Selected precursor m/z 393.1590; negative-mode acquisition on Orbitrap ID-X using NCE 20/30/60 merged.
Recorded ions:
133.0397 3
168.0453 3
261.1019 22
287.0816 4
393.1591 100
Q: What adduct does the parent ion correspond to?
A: [M-H]-
Q: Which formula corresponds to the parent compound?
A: C26H22N2O2
Q: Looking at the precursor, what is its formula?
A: C26H21N2O2-
Q: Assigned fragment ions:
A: 287.0816 C18H11N2O2-, 261.1019 C17H13N2O-, 168.0453 C11H6NO-
Q: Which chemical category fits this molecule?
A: Benzenoids > Naphthalenes > Naphthols and derivatives
Q: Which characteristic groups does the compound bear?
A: amide; phenol; benzene ring
Q: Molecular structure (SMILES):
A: CC(C(=O)Nc1cccc(N=Cc2c(O)ccc3ccccc23)c1)c1ccccc1
Q: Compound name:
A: Salermide
